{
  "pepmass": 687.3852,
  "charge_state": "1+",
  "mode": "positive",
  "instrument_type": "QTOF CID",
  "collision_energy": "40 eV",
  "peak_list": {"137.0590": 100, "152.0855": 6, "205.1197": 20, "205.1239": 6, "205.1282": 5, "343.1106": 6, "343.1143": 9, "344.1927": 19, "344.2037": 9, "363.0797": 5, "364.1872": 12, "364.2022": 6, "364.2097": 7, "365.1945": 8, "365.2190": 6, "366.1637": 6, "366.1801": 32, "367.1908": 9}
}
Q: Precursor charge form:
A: [2M+H]+
Q: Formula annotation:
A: C19H25N3O3
Q: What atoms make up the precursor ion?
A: C38H51N6O6+
Q: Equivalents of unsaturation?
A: 9
Q: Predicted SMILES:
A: COc1cc(CNC(=O)Cn2cc(C)cn2)ccc1OC1CCCC1
Q: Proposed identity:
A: N-{[4-(cyclopentyloxy)-3-methoxyphenyl]methyl}-2-(4-methyl-1H-pyrazol-1-yl)acetamide
